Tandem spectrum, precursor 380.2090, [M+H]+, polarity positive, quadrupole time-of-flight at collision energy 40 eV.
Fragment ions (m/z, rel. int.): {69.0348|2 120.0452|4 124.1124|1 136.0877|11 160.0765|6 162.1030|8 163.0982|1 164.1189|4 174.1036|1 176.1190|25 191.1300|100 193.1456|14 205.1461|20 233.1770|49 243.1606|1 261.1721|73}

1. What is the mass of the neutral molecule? 379.2008
2. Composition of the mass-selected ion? C21H26N5O2+
3. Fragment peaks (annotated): 261.1721 C14H21N4O+, 233.1770 C13H21N4+, 205.1461 C11H17N4+, 193.1456 C10H17N4+, 191.1300 C10H15N4+, 176.1190 C10H14N3+, 162.1030 C9H12N3+, 136.0877 C7H10N3+
4. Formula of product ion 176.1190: C10H14N3+
5. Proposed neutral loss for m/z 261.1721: C7H5NO
6. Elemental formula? C21H25N5O2
7. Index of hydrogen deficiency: 12
8. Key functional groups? amide; nitrile; benzene ring; piperidine
9. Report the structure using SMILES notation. CC(C)(Oc1ccc(C#N)cc1)C(=O)N1CCCC(c2n[nH]c(C3CC3)n2)C1
